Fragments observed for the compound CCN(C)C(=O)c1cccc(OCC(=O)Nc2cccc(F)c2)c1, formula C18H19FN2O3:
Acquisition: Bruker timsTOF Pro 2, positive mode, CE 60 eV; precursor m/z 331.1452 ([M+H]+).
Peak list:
77.0394[92]
79.0555[35]
93.0344[59]
95.0297[24] C6H4F+
97.0454[22] C6H6F+
105.0342[45]
107.0501[22]
109.0457[43] C7H6F+
110.0540[21]
121.0295[77]
124.0564[86] C7H7FN+
151.0547[20]
152.0531[31] C8H7FNO+
170.0529[23]
185.0643[100]
198.0722[57] C13H9FN+
